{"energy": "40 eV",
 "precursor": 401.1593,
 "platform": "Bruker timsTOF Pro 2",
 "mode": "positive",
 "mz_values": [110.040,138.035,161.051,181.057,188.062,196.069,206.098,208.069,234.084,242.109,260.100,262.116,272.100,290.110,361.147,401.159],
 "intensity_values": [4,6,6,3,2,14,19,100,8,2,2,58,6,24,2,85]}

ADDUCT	[M+H]+
NEUTRAL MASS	400.1511
FORMULA	C21H19F3N4O
FRAGMENTS	290.110 C15H14F2N3O+, 262.116 C14H14F2N3+, 208.069 C10H8F2N3+
SMILES	c1cc(NC(=O)C2CCN(c3nc(C(F)F)nc4ccccc34)CC2)ccc1F
